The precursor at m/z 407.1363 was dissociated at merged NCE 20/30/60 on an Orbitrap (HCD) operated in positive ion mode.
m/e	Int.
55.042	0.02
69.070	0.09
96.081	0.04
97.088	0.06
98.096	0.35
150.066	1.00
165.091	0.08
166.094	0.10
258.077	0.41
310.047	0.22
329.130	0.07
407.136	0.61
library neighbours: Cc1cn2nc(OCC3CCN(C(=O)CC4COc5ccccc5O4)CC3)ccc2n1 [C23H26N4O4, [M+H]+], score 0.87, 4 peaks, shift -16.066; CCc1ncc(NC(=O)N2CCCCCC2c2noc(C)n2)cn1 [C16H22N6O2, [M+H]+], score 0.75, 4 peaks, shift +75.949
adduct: [M+H]+
candidate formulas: C16H21F3N4O3S (+0.9 ppm), C15H20F2N4O7 (-2.4 ppm), C14H26F3N2O4PS (-3.1 ppm), C17H24ClFN2O6 (-4.1 ppm); 85 CHNOPSFCl formulas within 5 ppm
formula: C16H21F3N4O3S
precursor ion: C16H22F3N4O3S+
fragments: 258.077 C9H15F3NO2S+; 150.066 C7H8N3O+; 98.096 C6H12N+; 97.088 C6H11N+; 69.070 C5H9+
rdbe: 7
smiles: FC(F)(F)CCS(=O)(=O)N1CCC(COc2ccc3nc(C)cn3n2)CC1
